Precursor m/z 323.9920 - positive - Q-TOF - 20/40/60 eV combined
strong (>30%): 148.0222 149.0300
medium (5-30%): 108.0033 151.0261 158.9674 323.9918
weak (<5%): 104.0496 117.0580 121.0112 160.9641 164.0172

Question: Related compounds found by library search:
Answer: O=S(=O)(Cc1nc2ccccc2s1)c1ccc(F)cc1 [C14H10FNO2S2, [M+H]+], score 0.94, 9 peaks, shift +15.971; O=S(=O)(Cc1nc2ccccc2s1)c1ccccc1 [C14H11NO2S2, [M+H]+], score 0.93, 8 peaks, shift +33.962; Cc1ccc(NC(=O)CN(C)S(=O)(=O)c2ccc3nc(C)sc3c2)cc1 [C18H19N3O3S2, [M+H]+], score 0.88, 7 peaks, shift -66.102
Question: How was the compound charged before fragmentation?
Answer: [M+H]+
Question: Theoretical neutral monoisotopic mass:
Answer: 322.9841
Question: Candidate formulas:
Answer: C14H10ClNO2S2 (+1.8 ppm), C10H3F2N7S2 (-3.8 ppm), C11H5F4NO4S (-8.7 ppm); 81 CHNOPSFCl formulas within 10 ppm
Question: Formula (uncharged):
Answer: C14H10ClNO2S2
Question: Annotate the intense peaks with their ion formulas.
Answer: 158.9674 C6H4ClOS+, 149.0300 C8H7NS+, 148.0222 C8H6NS+, 108.0033 C6H4S+
Question: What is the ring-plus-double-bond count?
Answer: 10
Question: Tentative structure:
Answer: O=S(=O)(Cc1nc2ccccc2s1)c1ccc(Cl)cc1
